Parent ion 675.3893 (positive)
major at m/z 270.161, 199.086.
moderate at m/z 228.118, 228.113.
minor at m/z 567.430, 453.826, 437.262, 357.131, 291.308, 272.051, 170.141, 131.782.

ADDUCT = [2M+H]+
NEUTRAL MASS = 337.1903
FORMULA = C19H23N5O
FRAGMENTS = 270.161 C16H20N3O+, 228.113 C13H14N3O+, 199.086 C12H11N2O+
SMILES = n1(CC(C)CNC(=O)c2cc(N(C)C)nc3ccccc23)ccnc1
INSTRUMENT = Bruker timsTOF Pro 2
COLLISION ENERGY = 60 eV
CCS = 246.1
